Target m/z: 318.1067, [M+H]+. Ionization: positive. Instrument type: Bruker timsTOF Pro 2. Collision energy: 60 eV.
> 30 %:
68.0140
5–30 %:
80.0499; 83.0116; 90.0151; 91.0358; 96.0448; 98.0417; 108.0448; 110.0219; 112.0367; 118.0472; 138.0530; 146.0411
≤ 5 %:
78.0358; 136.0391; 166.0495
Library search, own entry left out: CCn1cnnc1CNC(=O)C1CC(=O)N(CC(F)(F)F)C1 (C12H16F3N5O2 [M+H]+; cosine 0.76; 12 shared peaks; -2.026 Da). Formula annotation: C13H14F3N3O3. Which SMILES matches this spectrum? O=C(NC1CCN(CC(F)(F)F)C1=O)c1conc1C1CC1.
